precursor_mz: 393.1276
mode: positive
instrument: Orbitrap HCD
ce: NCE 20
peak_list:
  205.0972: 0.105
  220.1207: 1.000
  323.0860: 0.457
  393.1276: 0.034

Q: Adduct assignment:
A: [M+H]+
Q: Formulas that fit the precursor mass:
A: C19H21FN2O4S (-0.7 ppm), C14H24F3O7P (-2.2 ppm), C14H16N8O6 (+2.7 ppm), C12H18F6N6S (-3.7 ppm); 87 CHNOPSFCl formulas within 5 ppm
Q: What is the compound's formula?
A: C19H21FN2O4S
Q: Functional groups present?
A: lactam; aniline nitrogen; sulfonamide; benzene ring; aryl fluoride
Q: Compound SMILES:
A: Cc1cc(F)ccc1S(=O)(=O)Nc1ccc2c(c1)N(C)C(=O)C(C)(C)CO2
